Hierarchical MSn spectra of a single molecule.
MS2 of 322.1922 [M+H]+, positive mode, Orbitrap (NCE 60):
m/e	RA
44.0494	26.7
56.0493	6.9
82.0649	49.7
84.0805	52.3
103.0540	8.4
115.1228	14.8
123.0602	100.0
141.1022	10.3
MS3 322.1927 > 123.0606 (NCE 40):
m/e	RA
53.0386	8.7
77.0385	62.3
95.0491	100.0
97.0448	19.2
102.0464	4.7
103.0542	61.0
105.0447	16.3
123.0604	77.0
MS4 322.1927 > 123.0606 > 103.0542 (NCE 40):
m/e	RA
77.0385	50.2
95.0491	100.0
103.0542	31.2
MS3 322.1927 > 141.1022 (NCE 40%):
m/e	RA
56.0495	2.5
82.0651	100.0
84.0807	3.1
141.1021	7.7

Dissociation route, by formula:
C17H25FN3O2+ -(C9H17N3O2)-> C8H8F+ -(FH)-> C8H7+
C17H25FN3O2+ -(C10H12FNO)-> C7H13N2O+
Which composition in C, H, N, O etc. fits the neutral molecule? C17H24FN3O2. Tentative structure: O=C(NCc1ccc(F)c(C)c1)N(C)CC1CCN(C(C)=O)C1.
